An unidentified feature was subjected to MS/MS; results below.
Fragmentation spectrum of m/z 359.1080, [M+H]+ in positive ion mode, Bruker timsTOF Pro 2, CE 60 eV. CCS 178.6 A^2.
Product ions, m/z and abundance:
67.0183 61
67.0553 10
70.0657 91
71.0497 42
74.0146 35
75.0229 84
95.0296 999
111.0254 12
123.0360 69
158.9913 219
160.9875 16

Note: [M+H]+ assumed; M = 359.1080 - 1.0073 = 358.1007 Da.
Taking C15H19FN2O5S from the 116 candidates at 10 ppm (+2.4 ppm error, RDBE 7).
Taking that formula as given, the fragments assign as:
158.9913 C6H4FO2S+, loss of C9H16N2O3
95.0296 C6H4F+, loss of C9H16N2O5S
75.0229 C6H3+, loss of C9H17FN2O5S
74.0146 C6H2+, loss of C9H18FN2O5S
71.0497 C4H7O+, loss of C11H13FN2O4S
70.0657 C4H8N+, loss of C11H12FNO5S
67.0183 C4H3O+, loss of C11H17FN2O4S
Candidate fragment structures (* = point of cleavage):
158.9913 *S(=O)(=O)c1ccc(F)cc1
95.0296 *c1ccc(F)cc1
75.0229 *c1ccc(*)cc1
74.0146 *c1ccc(*)cc1
With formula C15H19FN2O5S, the structure that explains the spectrum is CC(NS(=O)(=O)c1ccc(F)cc1)C(=O)NC1(CC(=O)O)CCC1.
